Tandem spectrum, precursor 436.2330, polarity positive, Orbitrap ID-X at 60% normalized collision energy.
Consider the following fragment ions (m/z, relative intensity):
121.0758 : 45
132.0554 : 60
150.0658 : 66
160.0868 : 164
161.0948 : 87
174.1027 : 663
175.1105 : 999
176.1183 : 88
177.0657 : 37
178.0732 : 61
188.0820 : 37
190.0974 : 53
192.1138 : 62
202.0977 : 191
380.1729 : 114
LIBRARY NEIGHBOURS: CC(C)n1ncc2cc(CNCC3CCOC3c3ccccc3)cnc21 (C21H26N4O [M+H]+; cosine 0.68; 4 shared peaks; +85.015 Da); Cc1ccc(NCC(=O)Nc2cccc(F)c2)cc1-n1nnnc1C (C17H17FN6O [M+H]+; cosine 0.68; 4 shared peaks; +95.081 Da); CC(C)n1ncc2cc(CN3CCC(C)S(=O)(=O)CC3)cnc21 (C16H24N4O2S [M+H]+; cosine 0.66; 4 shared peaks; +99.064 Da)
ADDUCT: [M+H]+
FORMULA: C24H29N5O3
PRECURSOR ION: C24H30N5O3+
GROUPS: amide, lactam, benzene ring, pyridine, pyrazole
SMILES: Cc1nn(C(C)(C)C)c2nc(C(C)C)cc(C(=O)Nc3ccc4c(c3)OCC(=O)N4C)c12
